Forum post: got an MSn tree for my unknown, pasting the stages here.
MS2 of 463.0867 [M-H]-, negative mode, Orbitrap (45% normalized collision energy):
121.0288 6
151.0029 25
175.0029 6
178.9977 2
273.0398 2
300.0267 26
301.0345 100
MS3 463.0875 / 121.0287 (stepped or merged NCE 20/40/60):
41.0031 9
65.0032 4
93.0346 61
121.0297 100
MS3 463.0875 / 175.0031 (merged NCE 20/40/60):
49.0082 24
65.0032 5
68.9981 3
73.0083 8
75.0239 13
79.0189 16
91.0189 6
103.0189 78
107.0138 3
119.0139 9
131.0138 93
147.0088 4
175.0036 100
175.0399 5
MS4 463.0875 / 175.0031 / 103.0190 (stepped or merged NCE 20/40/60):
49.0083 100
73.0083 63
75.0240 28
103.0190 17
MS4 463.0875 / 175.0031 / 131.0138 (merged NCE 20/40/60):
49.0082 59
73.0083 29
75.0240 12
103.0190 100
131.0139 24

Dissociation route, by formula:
C21H19O12-, minus C12H16O8 gives C9H3O4-, minus CO2 gives C8H3O2-
{"formula": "C21H20O12", "class": "Phenylpropanoids and polyketides / Flavonoids", "smiles": "c1(O)c(-c2ccc(O)c(O)c2)oc2cc(OC3OC(CO)C(O)C(O)C3O)cc(O)c2c1=O", "name": "Quercimeritrin", "reported_from": "Salix purpurea, Salix pentandroides, Salix caprea and 38 more"}
